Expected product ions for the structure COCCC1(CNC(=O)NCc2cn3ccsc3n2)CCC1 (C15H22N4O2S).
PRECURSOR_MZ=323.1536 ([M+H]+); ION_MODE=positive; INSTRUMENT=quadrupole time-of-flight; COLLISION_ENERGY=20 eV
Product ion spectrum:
95.0863 ... 31; 137.0176 ... 715; 144.1392 ... 89; 154.0442 ... 1000; 180.0235 ... 345; 323.1544 ... 131
